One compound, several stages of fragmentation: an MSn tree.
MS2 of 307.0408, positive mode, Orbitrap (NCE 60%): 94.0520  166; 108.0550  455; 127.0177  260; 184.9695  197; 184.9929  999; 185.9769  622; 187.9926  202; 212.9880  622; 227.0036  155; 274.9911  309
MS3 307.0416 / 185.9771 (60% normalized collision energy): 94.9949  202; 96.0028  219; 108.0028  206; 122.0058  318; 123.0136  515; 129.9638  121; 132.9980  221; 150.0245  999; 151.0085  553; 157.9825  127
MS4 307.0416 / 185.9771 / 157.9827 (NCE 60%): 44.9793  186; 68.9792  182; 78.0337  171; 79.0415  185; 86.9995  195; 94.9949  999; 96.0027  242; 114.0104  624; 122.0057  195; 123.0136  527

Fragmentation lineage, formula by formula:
C13H12ClN4OS+, minus C6H7N3 gives C7H5ClNOS+, minus CO gives C6H5ClNS+
Q: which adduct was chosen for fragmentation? [M+H]+. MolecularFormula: C13H11ClN4OS. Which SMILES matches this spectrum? COc1ccc(Cl)c2sc(NCc3ncccn3)nc12.
